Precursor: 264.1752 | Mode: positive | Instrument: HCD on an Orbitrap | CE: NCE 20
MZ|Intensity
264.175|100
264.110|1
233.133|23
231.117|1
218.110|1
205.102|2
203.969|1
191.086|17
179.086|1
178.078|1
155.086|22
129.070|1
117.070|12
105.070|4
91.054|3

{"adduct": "[M+H]+", "formula": "C19H21N", "groups": "secondary amine; benzene ring", "name": "protriptyline", "smiles": "CNCCCC1c2ccccc2C=Cc2ccccc21"}
